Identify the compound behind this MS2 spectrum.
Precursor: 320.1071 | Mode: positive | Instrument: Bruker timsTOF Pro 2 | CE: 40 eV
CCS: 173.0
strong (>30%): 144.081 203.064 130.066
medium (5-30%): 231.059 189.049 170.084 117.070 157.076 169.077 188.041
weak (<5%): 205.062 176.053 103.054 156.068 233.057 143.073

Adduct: [M+H-H2O]+. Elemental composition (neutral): C15H19N3O4S. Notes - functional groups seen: carboxylic acid, aniline nitrogen, sulfonamide, benzene ring, pyrazole. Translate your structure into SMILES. c1(NS(=O)(=O)c2cnn(C)c2)ccc(CC(CC)C(=O)O)cc1.
